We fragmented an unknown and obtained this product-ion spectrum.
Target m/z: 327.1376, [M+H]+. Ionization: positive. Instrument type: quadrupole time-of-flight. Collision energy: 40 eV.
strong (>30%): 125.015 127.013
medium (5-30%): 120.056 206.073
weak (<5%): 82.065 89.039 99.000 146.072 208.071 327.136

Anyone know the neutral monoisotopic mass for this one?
326.1298
Precursor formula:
C18H20ClN4+
What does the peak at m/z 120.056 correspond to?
C6H6N3+
Name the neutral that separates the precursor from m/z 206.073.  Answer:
C6H7N3
What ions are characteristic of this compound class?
125.015 = chlorobenzyl
Give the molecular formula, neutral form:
C18H19ClN4
Key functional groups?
tertiary amine; benzene ring; pyridine; piperidine; aryl chloride
Proposed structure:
Clc1ccc(CN2CCC(c3nnc4ccccn34)CC2)cc1
